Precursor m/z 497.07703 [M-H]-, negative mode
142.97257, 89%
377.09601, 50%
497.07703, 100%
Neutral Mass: 498.0839
Formula: C25H23ClN2O3S2
Fragments: 377.09601 C21H17N2O3S-, 142.97257 C6H4ClS-
Smiles: c1(C2(c3ccsc3)CC(=O)C(Sc3ccccc3Cl)C(=O)N2)ccc(N2CCOCC2)cc1
Instrument: Orbitrap ID-X
Collision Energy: NCE 45%
